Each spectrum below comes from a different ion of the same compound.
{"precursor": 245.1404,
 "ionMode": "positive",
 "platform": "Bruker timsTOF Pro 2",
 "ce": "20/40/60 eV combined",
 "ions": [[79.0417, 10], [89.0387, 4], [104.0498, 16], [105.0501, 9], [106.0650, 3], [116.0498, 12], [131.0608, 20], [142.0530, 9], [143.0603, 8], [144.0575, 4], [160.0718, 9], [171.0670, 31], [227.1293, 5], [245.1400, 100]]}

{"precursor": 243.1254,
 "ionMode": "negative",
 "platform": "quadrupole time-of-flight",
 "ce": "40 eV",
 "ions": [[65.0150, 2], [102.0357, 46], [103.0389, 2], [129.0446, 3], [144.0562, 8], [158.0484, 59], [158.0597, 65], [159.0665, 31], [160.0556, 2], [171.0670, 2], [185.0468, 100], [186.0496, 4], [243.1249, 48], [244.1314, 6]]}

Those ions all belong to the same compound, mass 244.1331 from 245.1404 as [M+H]+; 244.1327 from 243.1254 as [M-H]-.
Formula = C13H16N4O
Fragments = from the [M-H]- precursor, 185.0468 C9H5N4O-, 144.0562 C8H6N3-, 129.0446 C8H5N2-
Smiles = CC(C)(C)C(=O)Nc1cc(-c2ccncc2)n[nH]1
